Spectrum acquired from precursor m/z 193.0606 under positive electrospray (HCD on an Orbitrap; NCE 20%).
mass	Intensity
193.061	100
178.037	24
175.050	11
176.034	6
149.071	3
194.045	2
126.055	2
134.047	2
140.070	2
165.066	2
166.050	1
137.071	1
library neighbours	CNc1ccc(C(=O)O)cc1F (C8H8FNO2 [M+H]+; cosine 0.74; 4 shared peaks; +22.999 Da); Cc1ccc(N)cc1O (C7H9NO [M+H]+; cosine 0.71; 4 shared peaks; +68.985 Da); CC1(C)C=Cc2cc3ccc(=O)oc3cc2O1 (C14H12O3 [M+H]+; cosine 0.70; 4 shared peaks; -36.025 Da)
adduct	[M+H]+
candidate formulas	C7H10F2N2S (+0.2 ppm), C9H8N2O3 (-0.9 ppm)
formula	C9H8N2O3
fragments	178.037 C8H6N2O3+; 176.034 C9H6NO3+; 175.050 C9H7N2O2+
smiles	COc1cccc2c(C(=O)O)cnn12
